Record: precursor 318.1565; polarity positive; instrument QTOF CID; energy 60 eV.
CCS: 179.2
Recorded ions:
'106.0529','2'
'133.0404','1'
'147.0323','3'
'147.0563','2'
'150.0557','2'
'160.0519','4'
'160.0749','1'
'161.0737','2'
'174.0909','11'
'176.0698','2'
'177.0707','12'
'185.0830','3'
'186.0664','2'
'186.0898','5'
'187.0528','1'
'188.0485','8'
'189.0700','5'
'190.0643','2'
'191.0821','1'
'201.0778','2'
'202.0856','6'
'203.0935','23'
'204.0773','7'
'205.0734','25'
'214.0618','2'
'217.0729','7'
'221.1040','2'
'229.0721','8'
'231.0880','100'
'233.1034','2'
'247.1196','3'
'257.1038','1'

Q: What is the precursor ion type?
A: [M+H]+
Q: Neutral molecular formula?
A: C15H19N5O3
Q: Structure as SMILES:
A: COc1cc2nc(N3CCNC(=O)C3C)nc(N)c2cc1OC
